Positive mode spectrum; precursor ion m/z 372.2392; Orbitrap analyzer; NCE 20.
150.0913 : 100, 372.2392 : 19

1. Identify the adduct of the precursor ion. [M+H]+
2. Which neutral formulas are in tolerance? C20H29N5O2 (-0.5 ppm), C20H37NOS2 (+0.7 ppm), C12H33N7O4S (+1.2 ppm), C15H30ClN9 (+1.8 ppm), C18H34N3O3P (-5.0 ppm); 16 CHNOPSFCl formulas within 5 ppm
3. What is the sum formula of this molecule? C20H29N5O2
4. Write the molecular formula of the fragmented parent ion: C20H30N5O2+
5. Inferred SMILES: O=C(c1ccn(C(C)C)c1C)N1CC(CNC(C)=O)C(c2cncn2C)C1
